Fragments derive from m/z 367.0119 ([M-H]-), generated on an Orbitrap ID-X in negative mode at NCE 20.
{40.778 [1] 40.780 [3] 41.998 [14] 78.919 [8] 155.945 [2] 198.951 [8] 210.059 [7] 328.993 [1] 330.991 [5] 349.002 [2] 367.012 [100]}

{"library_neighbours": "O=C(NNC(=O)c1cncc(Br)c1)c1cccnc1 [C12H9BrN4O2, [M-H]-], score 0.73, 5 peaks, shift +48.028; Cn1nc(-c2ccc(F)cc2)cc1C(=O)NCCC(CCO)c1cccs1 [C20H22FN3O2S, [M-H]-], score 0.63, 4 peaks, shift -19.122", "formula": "C15H17BrN2O2S", "fragments": "330.991 C15H12BrN2S-, 210.059 C10H12NO2S-, 198.951 C6H4BrN2O-, 78.919 Br-, 41.998 CNO-", "neutral_losses": "H4O2 (two waters) to 330.991", "rdbe": "8", "groups": "amide, alcohol, pyridine, thiophene, aryl bromide", "smiles": "c1(C(CCO)CCNC(=O)c2cncc(Br)c2)cccs1"}
